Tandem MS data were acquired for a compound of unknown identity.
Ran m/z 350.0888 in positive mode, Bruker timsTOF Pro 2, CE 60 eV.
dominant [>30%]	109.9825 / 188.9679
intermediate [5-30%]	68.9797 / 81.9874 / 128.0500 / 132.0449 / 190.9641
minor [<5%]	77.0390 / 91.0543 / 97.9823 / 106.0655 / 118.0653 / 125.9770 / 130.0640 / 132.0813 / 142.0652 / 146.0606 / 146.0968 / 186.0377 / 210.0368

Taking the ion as [M+H]+, the neutral mass is 350.0888 - 1.0073 = 349.0815 Da.
97 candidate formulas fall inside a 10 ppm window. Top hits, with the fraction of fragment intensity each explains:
C9H13ClFN9O3 +0.4 ppm, 100%
C15H19ClF2NO2P +1.5 ppm, 100%
C17H19NO3S2 +2.5 ppm, 100%
Equal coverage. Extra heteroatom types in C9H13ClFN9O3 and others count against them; C17H19NO3S2 stands (+2.5 ppm, RDBE 9).
MS2 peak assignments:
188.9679 C6H5O3S2+, loss of C11H15N
186.0377 C11H8NS+, loss of C6H12O3S
132.0449 C8H6NO+, loss of C9H14O2S2
128.0500 C9H6N+, loss of C8H14O3S2
109.9825 C5H2OS+, loss of C12H18NO2S
106.0655 C7H8N+, loss of C10H12O3S2
91.0543 C7H7+, loss of C10H13NO3S2; benzyl/tropylium
81.9874 C4H2S+, loss of C13H18NO3S
77.0390 C6H5+, loss of C11H15NO3S2; phenyl
Annotated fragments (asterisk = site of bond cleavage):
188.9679 *C(=O)c1csc(S(C)(=O)=O)c1
109.9825 *C(=O)c1csc(*)c1
81.9874 *c1csc(*)c1
77.0390 *c1ccccc1*
Here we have 1-(5-methanesulfonylthiophene-3-carbonyl)-5-methyl-2,3,4,5-tetrahydro-1H-1-benzazepine, C17H19NO3S2, whose SMILES is C1CC(C)c2ccccc2N(C(=O)c2csc(S(C)(=O)=O)c2)C1.
